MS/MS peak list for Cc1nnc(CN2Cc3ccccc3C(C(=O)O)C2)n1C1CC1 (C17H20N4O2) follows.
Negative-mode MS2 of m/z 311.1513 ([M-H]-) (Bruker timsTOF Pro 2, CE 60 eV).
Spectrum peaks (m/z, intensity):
# over 30%
96.056 [C4H6N3-]
# 5 to 30%
107.036 [C4H3N4-] / 81.045 [C4H5N2-]
Ion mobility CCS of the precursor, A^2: 175.6
